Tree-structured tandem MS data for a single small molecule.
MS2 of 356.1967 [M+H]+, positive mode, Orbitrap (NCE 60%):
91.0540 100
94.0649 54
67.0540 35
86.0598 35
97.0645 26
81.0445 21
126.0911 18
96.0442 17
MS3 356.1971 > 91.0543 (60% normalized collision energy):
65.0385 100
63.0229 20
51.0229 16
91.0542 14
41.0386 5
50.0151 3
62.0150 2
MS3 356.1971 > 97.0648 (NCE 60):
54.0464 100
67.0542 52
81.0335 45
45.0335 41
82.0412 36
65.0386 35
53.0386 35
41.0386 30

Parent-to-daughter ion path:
C20H26N3O3+ -(C13H19N3O3)-> C7H7+
C20H26N3O3+ -(C14H17N3O2)-> C6H9O+
1. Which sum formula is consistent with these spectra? C20H25N3O3
2. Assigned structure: COC1CC(COc2cccnc2)N(CC(=O)NCc2ccccc2)C1
